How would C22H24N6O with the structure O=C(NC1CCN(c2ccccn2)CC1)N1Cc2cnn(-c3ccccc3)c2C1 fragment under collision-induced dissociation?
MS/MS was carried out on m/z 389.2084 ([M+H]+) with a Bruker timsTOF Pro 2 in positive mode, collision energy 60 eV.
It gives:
**>30%** 107.0610 [C6H7N2+], 133.0769 [C8H9N2+]
**5-30%** 161.1081 [C10H13N2+], 159.0928 [C10H11N2+], 169.0769 [C11H9N2+], 204.1137 [C11H14N3O+], 78.0343 [C5H4N+], 142.0655 [C10H8N+], 130.0658 [C9H8N+], 157.0764 [C10H9N2+], 115.0547
**<5%** 156.0689 [C10H8N2+]
Collision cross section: 202.3
